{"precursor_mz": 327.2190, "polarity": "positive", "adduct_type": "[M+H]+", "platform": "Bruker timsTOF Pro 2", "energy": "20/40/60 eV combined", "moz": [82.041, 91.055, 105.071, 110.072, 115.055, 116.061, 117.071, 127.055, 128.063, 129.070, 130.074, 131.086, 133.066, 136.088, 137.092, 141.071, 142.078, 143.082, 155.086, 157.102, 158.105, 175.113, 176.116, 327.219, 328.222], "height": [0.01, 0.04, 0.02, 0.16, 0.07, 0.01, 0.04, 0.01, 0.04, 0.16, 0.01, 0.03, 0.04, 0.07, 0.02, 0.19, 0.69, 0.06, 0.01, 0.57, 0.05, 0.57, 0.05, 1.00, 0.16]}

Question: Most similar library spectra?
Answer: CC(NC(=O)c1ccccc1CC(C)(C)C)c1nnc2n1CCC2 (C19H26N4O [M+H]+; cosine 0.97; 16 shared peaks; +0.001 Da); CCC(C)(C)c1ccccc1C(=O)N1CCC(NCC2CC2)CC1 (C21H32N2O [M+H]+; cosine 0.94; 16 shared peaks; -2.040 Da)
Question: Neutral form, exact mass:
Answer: 326.2107
Question: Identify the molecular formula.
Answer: C19H26N4O
Question: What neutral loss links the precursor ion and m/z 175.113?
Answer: C7H12N4
Question: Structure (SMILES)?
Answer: CCC(C)(C)c1ccccc1C(=O)NC(C)c1nnc2n1CCC2
